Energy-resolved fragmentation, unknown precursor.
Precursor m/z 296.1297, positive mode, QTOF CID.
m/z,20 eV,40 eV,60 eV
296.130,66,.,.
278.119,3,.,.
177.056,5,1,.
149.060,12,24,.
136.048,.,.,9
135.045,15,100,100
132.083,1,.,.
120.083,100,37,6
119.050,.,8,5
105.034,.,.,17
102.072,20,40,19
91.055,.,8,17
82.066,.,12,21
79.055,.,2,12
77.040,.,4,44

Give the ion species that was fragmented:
[M+H]+
Formula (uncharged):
C15H18FNO4
Structure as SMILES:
O=C(CCc1cccc2c1OCO2)N1CC(F)CC1CO
